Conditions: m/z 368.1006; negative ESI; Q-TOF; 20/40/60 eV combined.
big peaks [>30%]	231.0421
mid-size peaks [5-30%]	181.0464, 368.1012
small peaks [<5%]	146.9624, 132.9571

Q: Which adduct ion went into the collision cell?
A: [M-H]-
Q: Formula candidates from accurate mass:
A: C12H18F3N5O3S (-1.0 ppm), C13H21ClFN3O6 (-6.5 ppm), C22H21Cl2N (+7.5 ppm), C15H22F3NO2S2 (+9.4 ppm), C12H18ClF6N3O (+9.8 ppm); 109 CHNOPSFCl formulas within 10 ppm
Q: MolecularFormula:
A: C12H18F3N5O3S
Q: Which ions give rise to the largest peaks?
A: 231.0421 C6H10F3N2O2S-; 146.9624 CF3NO2S-; 132.9571 CF3O2S-
Q: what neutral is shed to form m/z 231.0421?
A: C6H7N3O
Q: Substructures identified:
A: sulfonamide; urea; piperidine; pyrazole; trifluoromethyl
Q: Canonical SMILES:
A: CCn1cc(NC(=O)NC2CCN(S(=O)(=O)C(F)(F)F)CC2)cn1
